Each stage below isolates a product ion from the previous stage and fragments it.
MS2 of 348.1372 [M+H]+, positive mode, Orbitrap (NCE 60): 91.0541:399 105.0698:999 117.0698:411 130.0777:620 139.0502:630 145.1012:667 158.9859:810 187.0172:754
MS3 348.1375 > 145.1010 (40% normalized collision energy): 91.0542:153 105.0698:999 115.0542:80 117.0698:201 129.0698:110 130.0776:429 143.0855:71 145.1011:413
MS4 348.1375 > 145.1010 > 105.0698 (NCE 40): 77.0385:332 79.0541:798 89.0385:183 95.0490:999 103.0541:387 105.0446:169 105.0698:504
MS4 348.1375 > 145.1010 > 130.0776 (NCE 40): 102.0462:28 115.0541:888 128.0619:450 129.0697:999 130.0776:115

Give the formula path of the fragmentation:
C17H22N3O3S+ -(C6H9N3O3S)-> C11H13+ -(C3H4)-> C8H9+
C17H22N3O3S+ -(C6H9N3O3S)-> C11H13+ -(CH3)-> C10H10+
{"formula": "C17H21N3O3S", "smiles": "Cc1cccc(C2CCCN2S(=O)(=O)c2cnn3c2OCCC3)c1"}
